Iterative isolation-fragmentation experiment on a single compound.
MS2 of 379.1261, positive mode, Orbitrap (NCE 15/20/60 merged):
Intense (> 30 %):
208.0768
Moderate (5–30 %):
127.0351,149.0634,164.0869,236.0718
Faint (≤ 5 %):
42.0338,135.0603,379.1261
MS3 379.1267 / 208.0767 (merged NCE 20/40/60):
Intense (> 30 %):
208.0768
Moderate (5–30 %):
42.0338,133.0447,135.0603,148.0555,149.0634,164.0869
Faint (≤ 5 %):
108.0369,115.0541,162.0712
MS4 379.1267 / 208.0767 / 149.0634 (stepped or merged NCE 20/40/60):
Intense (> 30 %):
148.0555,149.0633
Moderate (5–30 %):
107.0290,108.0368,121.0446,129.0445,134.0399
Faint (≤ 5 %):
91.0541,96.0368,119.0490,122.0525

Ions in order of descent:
C19H18F3N2O3+, minus C8H7F2NO gives C11H11FNO2+, minus C2H3O2 gives C9H8FN+
By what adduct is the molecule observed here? [M+H]+
Composition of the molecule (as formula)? C19H17F3N2O3
Proposed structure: COC(=O)N1CCc2ccc(F)cc2C1C(=O)NCc1c(F)cccc1F
